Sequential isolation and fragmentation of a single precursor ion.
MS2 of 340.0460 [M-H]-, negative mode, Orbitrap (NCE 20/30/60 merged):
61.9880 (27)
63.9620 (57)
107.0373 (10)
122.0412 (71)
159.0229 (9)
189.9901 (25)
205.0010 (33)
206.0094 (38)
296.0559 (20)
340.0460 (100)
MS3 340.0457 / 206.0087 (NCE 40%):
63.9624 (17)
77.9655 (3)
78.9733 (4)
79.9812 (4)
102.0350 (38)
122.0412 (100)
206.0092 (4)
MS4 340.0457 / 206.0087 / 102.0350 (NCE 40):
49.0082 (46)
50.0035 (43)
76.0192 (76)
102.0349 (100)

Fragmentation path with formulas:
C15H12F2NO4S-, minus C8H6O2 gives C7H6F2NO2S-, minus F2H2O2S gives C7H4N-
Q: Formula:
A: C15H13F2NO4S
Q: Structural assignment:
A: O=C(O)c1cccc(CNS(=O)(=O)c2ccc(C(F)F)cc2)c1
